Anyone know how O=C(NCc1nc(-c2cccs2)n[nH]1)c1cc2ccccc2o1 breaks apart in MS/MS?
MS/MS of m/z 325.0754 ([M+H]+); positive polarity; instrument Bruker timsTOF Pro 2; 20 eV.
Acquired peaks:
<pre>
145.0288|31 (C9H5O2+)
162.0557|9 (C9H8NO2+)
164.0282|71 (C7H6N3S+)
182.0388|2
207.0340|9 (C8H7N4OS+)
307.0656|13 (C16H11N4OS+)
325.0761|100 (C16H13N4O2S+)
</pre>
